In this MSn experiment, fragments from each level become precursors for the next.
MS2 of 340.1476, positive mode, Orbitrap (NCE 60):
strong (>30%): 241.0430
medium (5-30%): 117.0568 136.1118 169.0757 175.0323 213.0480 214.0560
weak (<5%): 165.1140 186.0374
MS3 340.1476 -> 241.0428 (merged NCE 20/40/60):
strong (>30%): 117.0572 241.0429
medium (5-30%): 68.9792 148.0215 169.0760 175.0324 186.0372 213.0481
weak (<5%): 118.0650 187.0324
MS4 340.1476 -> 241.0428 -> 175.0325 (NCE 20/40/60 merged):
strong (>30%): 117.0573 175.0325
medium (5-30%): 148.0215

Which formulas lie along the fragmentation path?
C19H22N3OS+ -(C6H13N)-> C13H9N2OS+
Question: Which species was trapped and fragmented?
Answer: [M+H]+
Question: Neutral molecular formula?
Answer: C19H21N3OS
Question: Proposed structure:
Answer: O=C(Cc1csc2nc(-c3ccccc3)cn12)N1CCC(C)CC1
